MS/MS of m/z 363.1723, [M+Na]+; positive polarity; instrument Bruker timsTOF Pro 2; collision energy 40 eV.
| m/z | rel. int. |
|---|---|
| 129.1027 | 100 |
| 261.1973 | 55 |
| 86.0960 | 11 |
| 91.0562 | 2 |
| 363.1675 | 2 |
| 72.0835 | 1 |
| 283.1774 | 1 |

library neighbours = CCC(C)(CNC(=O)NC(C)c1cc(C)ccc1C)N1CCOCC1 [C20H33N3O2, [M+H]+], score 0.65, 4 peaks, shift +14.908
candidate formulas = C17H28N2O3S (+3.0 ppm), C16H31Cl2FN2 (-5.2 ppm), C19H26F2O3 (-5.6 ppm); 39 CHNOPSFCl formulas within 10 ppm
formula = C17H28N2O3S
rdbe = 5
smiles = CCN(C(=O)NCC(C)(C)c1ccccc1)C(C)CS(C)(=O)=O
name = 3-ethyl-3-(1-methanesulfonylpropan-2-yl)-1-(2-methyl-2-phenylpropyl)urea
